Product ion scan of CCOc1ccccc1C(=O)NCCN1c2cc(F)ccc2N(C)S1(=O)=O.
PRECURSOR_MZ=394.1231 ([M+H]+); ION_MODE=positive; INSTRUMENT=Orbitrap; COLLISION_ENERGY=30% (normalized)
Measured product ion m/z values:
**Big peaks [>30%]** 149.0596 [C9H9O2+],121.0646 [C8H9O+]
**Mid-size peaks [5-30%]** 165.0823 [C9H10FN2+]
**Small peaks [<5%]** 131.0489 [C9H7O+]
